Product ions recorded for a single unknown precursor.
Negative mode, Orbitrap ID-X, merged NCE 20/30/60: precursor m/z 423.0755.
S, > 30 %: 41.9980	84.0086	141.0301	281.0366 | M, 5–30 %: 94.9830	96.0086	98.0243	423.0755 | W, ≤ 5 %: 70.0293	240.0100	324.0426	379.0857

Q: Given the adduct [M-H]-, what is the neutral mass? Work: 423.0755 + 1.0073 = 424.0828 Da.
Mass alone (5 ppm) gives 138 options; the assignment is C18H15F3N4O3S, error +2.5 ppm, RDBE 12.
The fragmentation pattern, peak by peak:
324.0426 C14H9F3N3OS-, loss of C4H5NO2
281.0366 C13H8F3N2S-, loss of C5H6N2O3
98.0243 C4H4NO2-, loss of C14H10F3N3OS
96.0086 C4H2NO2-, loss of C14H12F3N3OS
84.0086 C3H2NO2-, loss of C15H12F3N3OS
70.0293 C3H4NO-, loss of C15H10F3N3O2S
41.9980 CNO-, loss of C17H14F3N3O2S; cyanate
Our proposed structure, Cc1nn(-c2cccc(C(F)(F)F)c2)c2sc(C(=O)NCC3CNC(=O)O3)cc12, matches the formula C18H15F3N4O3S.
